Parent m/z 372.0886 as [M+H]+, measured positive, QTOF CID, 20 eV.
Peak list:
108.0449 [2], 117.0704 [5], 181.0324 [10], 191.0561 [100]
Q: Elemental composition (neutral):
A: C17H16F3NO3S
Q: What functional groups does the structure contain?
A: aniline nitrogen, sulfonamide, benzene ring, trifluoromethyl
Q: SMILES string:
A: O=S(=O)(Nc1ccccc1OCC(F)(F)F)c1ccc2c(c1)CCC2
